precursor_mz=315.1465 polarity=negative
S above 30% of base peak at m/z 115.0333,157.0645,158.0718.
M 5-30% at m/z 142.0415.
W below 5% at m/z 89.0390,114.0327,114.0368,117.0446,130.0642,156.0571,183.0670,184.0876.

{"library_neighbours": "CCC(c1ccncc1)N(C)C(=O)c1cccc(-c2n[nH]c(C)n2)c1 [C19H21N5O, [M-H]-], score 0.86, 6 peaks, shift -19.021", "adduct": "[M-H]-", "candidate_formulas": "C16H20N4O3 (+0.7 ppm), C11H23F3N4OS (-2.2 ppm), C11H26F2N4S2 (-9.2 ppm); 38 CHNOPSFCl formulas within 10 ppm", "formula": "C16H20N4O3", "name": "1-[(propan-2-yl)carbamoyl]ethyl 3-(5-methyl-1H-1,2,4-triazol-3-yl)benzoate", "smiles": "c1(C)nc(-c2cccc(C(=O)OC(C)C(=O)NC(C)C)c2)n[nH]1", "instrument": "Bruker timsTOF Pro 2", "collision_energy": "60 eV", "ccs": "179.7"}
